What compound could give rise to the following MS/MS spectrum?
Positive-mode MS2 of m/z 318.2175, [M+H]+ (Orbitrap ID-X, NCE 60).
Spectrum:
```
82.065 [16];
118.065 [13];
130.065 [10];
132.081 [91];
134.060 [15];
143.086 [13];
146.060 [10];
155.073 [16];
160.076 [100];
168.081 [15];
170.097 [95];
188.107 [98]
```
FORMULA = C18H27N3O2
SMILES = C1(CNC(=O)c2ccccc2N2CCCCC2)CN(C)CCO1
